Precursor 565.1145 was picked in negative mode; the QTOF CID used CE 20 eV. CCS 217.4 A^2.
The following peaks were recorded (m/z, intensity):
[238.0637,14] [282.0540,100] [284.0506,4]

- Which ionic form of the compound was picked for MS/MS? [2M-H]-
- Anyone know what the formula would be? C13H14ClNO4
- Structure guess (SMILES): CC1CCC(C(=O)Nc2ccc(Cl)c(C(=O)O)c2)O1
